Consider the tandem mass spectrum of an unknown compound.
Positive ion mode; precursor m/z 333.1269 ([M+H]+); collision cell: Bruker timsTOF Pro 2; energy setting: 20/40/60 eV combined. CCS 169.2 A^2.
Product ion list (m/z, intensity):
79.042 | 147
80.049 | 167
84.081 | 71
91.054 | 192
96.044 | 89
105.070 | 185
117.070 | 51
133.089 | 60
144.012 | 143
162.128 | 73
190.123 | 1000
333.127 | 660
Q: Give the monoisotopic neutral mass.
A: 332.1195
Q: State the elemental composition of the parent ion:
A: C17H21N2O3S+
Q: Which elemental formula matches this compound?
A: C17H20N2O3S
Q: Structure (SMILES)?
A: CC1COC(c2ccccc2)C(C)N1S(=O)(=O)c1cccnc1
